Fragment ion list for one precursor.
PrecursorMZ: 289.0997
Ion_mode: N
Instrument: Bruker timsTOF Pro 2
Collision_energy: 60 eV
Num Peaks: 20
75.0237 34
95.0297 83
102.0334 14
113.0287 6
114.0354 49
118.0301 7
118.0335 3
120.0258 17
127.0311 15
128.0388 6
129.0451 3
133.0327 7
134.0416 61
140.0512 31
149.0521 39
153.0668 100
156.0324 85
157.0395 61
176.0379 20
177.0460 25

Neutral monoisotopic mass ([M-H]-): 289.0997 + 1.0073 = 290.1070 Da
With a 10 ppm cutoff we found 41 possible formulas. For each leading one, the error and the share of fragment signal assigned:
C15H15FN2O3 +1.1 ppm, 93%
C15H18N2O2S -6.6 ppm, 93%
C10H18N4O4S +7.2 ppm, 86%
C13H12F2N6 -7.5 ppm, 85%
C13H14F4N2O +9.5 ppm, 86%
Fragment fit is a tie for C15H15FN2O3 and C15H18N2O2S. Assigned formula C15H15FN2O3 (+1.1 ppm, RDBE 9).
The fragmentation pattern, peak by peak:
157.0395 C9H5N2O-, loss of C6H9FO2
156.0324 C9H4N2O-, loss of C6H10FO2
153.0668 C7H9N2O2-, loss of C8H5FO
149.0521 C8H6FN2-, loss of C7H8O3
134.0416 C8H5FN-, loss of C7H9NO3
114.0354 C8H4N-, loss of C7H10FNO3
95.0297 C6H4F-, loss of C9H10N2O3
75.0237 C6H3-, loss of C9H11FN2O3
Substructures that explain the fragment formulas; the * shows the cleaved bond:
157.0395 *Nc1nc(-c2ccccc2*)co1
156.0324 *Nc1nc(-c2ccccc2*)co1
95.0297 *c1ccccc1F
75.0237 *c1ccccc1*
The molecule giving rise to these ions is O=C(Nc1nc(-c2ccccc2F)co1)C1CCOCC1 (C15H15FN2O3).
